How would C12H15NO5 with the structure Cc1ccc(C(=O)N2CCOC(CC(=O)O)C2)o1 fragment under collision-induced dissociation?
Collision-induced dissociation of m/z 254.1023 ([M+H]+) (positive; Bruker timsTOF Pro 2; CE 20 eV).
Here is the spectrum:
109.0288 100 C6H5O2+
194.0815 33 C10H12NO3+
236.0916 18 C12H14NO4+
254.1028 18 C12H16NO5+
128.0709 11 C6H10NO2+
110.0604 10 C6H8NO+
208.0973 4 C11H14NO3+
86.0602 3 C4H8NO+
CCS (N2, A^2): 151.8
